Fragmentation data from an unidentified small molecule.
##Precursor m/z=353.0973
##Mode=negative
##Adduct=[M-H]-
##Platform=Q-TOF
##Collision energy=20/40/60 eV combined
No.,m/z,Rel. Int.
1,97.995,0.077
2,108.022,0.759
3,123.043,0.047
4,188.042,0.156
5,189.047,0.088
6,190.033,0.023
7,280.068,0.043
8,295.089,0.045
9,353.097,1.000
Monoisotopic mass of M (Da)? 354.1038
Empirical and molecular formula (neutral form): C19H18N2O3S
In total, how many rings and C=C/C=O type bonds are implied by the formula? 12
What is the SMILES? COc1ccc(OCC(=O)Nc2ncc(Cc3ccccc3)s2)cc1
